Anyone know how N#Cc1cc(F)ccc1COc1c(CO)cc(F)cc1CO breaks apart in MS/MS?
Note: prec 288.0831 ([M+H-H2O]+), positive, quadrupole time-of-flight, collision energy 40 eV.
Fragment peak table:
strong (>30%): 109.045 134.041 137.040 288.084
medium (5-30%): 107.030 151.020 153.035 271.079
weak (<5%): 97.045 164.051 222.069 242.076 270.075
